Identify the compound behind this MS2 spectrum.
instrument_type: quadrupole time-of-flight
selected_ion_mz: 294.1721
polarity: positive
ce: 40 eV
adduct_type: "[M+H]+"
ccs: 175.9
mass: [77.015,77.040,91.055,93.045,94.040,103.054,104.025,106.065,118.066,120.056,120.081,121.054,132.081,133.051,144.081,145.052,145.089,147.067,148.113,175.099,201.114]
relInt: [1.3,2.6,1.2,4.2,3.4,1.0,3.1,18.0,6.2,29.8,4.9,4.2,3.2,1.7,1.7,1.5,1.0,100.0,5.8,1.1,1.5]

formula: C17H19N5
smiles: CCC1CN(c2ccccc2)CCN1c1cnc(C#N)cn1
